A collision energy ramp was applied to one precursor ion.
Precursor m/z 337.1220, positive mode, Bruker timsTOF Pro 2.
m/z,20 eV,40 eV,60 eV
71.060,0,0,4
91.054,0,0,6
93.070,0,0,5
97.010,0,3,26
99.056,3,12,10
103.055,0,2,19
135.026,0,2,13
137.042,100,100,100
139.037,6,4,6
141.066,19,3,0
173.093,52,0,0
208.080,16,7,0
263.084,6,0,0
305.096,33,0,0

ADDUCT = [M+H]+
FORMULA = C16H20N2O4S
SMILES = COC(=O)CC1C(=O)NCCN1C(=O)C1CCCc2sccc21
